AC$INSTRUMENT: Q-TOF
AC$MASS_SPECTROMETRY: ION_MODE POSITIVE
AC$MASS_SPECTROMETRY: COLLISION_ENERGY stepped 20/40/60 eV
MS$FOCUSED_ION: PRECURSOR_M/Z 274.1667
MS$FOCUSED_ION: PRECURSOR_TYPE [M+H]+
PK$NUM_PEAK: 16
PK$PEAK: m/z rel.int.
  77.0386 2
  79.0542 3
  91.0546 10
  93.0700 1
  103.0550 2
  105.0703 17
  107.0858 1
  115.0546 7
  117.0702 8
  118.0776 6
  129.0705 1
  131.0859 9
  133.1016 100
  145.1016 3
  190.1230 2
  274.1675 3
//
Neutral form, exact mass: 273.1590
Which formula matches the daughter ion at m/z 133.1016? C10H13+
Which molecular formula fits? C14H19N5O
From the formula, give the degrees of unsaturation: 8
Structure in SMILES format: Cc1ccc(C(C)NC(=O)Cn2nnnc2C)cc1C
Molecule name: N-[1-(3,4-dimethylphenyl)ethyl]-2-(5-methyl-1H-1,2,3,4-tetrazol-1-yl)acetamide
